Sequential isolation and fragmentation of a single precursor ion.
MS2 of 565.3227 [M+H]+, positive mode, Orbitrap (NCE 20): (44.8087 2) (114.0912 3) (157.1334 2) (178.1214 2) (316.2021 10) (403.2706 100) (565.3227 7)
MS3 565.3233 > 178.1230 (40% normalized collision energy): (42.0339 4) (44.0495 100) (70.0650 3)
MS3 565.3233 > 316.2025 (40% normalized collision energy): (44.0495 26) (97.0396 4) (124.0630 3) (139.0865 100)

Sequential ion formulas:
C28H45N4O8+ -(C17H29N3O7)-> C11H16NO+
C28H45N4O8+ -(C10H19NO6)-> C18H26N3O2+
FORMULA: C28H44N4O8
NAME: Mizagliflozin
SMILES: Cc1cc(OCCCNCC(C)(C)C(N)=O)ccc1Cc1c(OC2OC(CO)C(O)C(O)C2O)n[nH]c1C(C)C
